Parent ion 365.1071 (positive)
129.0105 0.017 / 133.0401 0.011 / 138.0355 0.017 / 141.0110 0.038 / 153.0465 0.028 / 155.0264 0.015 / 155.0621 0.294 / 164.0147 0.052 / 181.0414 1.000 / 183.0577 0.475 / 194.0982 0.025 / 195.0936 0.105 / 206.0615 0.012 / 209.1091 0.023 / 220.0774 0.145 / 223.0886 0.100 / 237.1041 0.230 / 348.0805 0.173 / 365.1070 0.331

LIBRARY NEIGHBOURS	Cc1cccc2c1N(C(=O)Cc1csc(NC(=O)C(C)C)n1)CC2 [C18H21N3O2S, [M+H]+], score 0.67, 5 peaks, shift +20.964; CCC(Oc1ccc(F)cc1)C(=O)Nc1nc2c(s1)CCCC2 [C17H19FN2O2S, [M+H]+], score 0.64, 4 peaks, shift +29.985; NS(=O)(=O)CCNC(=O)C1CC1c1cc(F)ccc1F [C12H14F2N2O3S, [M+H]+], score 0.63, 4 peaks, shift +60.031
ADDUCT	[M+H]+
FORMULA	C18H18ClFN2O3
FRAGMENTS	348.0805 C18H16ClFNO3+, 181.0414 C10H10ClO+, 155.0621 C9H12Cl+
GROUPS	amide; benzene ring; aryl fluoride; aryl chloride
SMILES	CC(C)C(Oc1ccc(Cl)cc1)C(=O)Nc1ccc(F)c(C(N)=O)c1
INSTRUMENT	Bruker timsTOF Pro 2
COLLISION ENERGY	20 eV
CCS	195.8
